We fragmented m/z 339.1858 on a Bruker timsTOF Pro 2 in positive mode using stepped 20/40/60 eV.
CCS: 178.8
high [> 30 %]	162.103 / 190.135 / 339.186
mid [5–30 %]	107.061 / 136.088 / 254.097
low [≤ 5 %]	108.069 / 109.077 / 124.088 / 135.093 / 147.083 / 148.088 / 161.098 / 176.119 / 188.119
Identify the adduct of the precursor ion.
[M+H]+
What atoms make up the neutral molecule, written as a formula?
C16H26N4O2S
Predicted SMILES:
Cc1cc(C)nc(N2CCCC(S(=O)(=O)NC3CCCC3)C2)n1
